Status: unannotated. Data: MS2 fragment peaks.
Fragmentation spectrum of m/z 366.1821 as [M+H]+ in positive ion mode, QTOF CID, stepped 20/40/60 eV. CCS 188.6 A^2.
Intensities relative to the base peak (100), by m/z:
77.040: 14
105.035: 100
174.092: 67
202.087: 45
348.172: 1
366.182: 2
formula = C21H23N3O3
groups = amide; benzene ring; pyrrolidine
smiles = O=C(NCCNC(=O)C1CCCN1C(=O)c1ccccc1)c1ccccc1
